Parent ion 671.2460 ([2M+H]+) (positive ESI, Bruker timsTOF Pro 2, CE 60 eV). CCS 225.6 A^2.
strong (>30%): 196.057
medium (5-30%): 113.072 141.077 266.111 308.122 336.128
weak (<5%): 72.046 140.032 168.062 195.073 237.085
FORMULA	C15H15F2N5O2
SMILES	Cn1nncc1CC(=O)NC1CC(=O)N(c2c(F)cccc2F)C1
NAME	N-[1-(2,6-difluorophenyl)-5-oxopyrrolidin-3-yl]-2-(1-methyl-1H-1,2,3-triazol-5-yl)acetamide
